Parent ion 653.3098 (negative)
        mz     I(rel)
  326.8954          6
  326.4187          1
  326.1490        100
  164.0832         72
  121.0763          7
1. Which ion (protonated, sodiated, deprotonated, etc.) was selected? [2M-H]-
2. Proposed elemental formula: C18H21N3O3
3. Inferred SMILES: CC(CNC(=O)c1cnn2c1CCCC2)(C(=O)O)c1ccccc1
4. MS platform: Bruker timsTOF Pro 2
5. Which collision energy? stepped 20/40/60 eV
6. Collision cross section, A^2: 250.1
